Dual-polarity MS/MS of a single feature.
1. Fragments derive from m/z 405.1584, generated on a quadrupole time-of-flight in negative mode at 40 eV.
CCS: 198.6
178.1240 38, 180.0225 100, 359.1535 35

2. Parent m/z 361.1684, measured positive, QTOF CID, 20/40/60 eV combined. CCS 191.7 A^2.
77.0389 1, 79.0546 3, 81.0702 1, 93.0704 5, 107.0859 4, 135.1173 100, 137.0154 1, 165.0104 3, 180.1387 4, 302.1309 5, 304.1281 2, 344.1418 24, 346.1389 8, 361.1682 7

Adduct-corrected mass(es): 360.1602 from 405.1584 as [M+HCOO]-, 360.1611 from 361.1684 as [M+H]+.
- Molecular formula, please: C20H25ClN2O2
- Main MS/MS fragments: from the [M+H]+ precursor, 344.1418 C20H23ClNO2+, 302.1309 C18H21ClNO+, 180.1387 C11H18NO+, 135.1173 C10H15+, 93.0704 C7H9+
- Which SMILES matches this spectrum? NC(=O)CC(NC(=O)C12CC3CC(CC(C3)C1)C2)c1cccc(Cl)c1
